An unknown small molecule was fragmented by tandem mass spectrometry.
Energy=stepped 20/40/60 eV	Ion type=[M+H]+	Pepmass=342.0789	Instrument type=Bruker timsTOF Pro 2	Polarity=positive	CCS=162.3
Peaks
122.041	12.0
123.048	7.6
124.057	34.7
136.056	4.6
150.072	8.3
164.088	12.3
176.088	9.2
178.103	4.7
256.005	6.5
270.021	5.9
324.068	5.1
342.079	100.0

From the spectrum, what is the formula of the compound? C13H15F4NO3S. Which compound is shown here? [1-(4-fluoro-2-trifluoromethanesulfonylphenyl)piperidin-3-yl]methanol. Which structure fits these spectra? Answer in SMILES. C1(CO)CCCN(c2ccc(F)cc2S(=O)(=O)C(F)(F)F)C1.
